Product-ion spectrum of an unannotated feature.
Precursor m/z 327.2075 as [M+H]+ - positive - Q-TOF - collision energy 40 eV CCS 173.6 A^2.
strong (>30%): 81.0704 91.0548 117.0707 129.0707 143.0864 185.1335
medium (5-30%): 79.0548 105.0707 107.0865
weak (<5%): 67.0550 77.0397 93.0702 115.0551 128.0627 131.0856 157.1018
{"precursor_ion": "C20H27N2O2+", "fragments": "185.1335 C14H17+, 129.0707 C10H9+, 117.0707 C9H9+, 107.0865 C8H11+, 105.0707 C8H9+, 91.0548 C7H7+, 81.0704 C6H9+, 79.0548 C6H7+", "formula": "C20H26N2O2", "groups": "amide; benzene ring; pyrrolidine", "smiles": "O=C(N1CCC(C(N)=O)C1)C1(Cc2ccccc2)CC2CCC1C2", "name": "1-{2-benzylbicyclo[2.2.1]heptane-2-carbonyl}pyrrolidine-3-carboxamide"}
